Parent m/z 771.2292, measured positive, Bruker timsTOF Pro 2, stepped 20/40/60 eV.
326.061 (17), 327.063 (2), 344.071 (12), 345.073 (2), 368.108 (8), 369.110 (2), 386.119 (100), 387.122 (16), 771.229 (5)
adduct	[2M+H]+
neutral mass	385.1108
formula	C16H20FN3O5S
fragments	368.108 C16H19FN3O4S+, 344.071 C13H15FN3O5S+
smiles	CC(C)N1C(=O)NC2CN(S(=O)(=O)c3ccc(C(=O)O)cc3F)CCC21
